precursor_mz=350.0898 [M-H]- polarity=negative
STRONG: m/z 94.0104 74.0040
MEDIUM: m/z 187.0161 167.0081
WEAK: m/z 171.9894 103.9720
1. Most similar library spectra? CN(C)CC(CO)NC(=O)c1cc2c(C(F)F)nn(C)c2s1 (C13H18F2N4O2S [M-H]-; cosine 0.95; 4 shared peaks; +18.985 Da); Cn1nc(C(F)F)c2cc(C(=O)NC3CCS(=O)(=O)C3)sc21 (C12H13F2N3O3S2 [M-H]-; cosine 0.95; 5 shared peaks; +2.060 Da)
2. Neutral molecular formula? C15H15F2N5OS
3. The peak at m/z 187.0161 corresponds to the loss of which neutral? C8H9N3O
4. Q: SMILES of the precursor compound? c12sc(C(=O)NC3CCc4[nH]ncc4C3)cc1c(C(F)F)nn2C
5. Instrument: Bruker timsTOF Pro 2
6. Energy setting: 60 eV
7. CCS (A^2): 186.2
